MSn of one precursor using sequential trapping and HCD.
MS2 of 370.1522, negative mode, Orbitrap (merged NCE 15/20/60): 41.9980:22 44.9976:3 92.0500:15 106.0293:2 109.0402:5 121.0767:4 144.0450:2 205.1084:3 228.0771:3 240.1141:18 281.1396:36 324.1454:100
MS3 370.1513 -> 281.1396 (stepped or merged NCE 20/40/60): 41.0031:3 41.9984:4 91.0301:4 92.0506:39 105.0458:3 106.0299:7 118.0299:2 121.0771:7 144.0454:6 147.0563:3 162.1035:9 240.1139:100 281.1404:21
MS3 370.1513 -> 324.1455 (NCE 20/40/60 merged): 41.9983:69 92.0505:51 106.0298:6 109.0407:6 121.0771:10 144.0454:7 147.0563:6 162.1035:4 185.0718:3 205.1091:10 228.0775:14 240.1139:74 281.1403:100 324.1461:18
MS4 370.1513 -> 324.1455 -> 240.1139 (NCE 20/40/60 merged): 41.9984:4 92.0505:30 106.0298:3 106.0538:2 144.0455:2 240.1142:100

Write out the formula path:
C18H20N5O4- -(C2H3NO3)-> C16H17N4O-
C18H20N5O4- -(CH2O2)-> C17H18N5O2-
1. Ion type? [M+HCOO]-
2. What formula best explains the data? C17H19N5O2
3. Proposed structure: CC1=C(C(=O)Nc2ccccc2)C(c2cn(C)nc2C)NC(=O)N1
